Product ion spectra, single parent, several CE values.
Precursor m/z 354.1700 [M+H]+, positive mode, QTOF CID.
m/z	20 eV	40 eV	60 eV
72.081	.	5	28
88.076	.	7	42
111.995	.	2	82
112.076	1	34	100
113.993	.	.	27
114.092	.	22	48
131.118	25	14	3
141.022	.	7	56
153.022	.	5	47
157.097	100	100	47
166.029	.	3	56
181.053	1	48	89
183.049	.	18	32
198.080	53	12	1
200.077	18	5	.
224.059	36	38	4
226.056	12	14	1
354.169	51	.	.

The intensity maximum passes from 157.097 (C7H13N2O2+) at low energy to 112.076 (C6H10NO+) at high energy.
{"formula": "C16H24ClN5O2", "smiles": "C1C(NC(=O)NCC2CN(C)CCO2)CCN1c1ncccc1Cl"}
